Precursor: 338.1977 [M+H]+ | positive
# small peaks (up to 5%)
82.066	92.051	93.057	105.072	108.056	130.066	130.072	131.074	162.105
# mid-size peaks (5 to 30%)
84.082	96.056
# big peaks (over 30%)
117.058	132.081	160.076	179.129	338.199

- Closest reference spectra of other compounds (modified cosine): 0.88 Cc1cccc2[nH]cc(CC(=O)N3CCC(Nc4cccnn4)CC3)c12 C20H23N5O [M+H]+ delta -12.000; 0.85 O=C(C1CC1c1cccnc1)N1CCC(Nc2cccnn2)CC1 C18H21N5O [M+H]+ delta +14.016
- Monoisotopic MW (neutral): 337.1903
- Which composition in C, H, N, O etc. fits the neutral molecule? C19H23N5O
- Precursor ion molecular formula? C19H24N5O+
- Assign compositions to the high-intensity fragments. 179.129 C9H15N4+, 160.076 C10H10NO+, 132.081 C9H10N+, 130.066 C9H8N+, 117.058 C8H7N+, 96.056 C4H6N3+, 84.082 C5H10N+, 82.066 C5H8N+
- Can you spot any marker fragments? 84.082 = tetrahydropyridinium (piperidine type)
- Structure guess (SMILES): c12cccnc1C(C(=O)N1CCC(Nc3cccnn3)CC1)CCC2
- Instrument: Bruker timsTOF Pro 2
- Which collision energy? 20/40/60 eV combined
- Collision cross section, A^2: 174.2
